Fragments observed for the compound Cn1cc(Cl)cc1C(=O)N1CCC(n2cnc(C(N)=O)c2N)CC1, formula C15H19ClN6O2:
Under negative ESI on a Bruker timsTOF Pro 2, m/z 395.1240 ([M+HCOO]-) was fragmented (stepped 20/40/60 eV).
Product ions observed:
strong (>30%): 125.047 [C4H5N4O-] 157.017 [C6H6ClN2O-] 349.118 [C15H18ClN6O2-]
medium (5-30%): 191.093 [C9H11N4O-]
weak (<5%): 336.088
CCS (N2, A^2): 195.6
